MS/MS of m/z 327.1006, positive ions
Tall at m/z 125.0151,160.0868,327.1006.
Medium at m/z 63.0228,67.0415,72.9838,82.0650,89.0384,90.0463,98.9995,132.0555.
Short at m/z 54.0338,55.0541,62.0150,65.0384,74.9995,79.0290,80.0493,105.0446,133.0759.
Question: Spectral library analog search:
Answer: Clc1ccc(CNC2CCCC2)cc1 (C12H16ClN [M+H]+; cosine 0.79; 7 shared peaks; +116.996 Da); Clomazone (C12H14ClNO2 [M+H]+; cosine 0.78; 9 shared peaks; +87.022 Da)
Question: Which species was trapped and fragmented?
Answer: [M+H]+
Question: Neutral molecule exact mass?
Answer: 326.0934
Question: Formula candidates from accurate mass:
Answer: C17H15ClN4O (-0.4 ppm), C22H14O3 (-3.0 ppm), C14H16ClFN4O2 (-3.9 ppm), C15H19O6P (+4.3 ppm), C7H15F5N6OS (-4.6 ppm); 37 CHNOPSFCl formulas within 5 ppm
Question: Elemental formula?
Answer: C17H15ClN4O
Question: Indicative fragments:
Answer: 125.0151 = chlorobenzyl
Question: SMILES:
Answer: O=C(NCc1ccc(Cl)cc1)c1ccc2nc(C3CC3)cn2n1
Question: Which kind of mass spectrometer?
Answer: Orbitrap ID-X, MSn scans merged into one pseudo-MS2
Question: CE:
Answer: NCE 20/40/45/60 merged
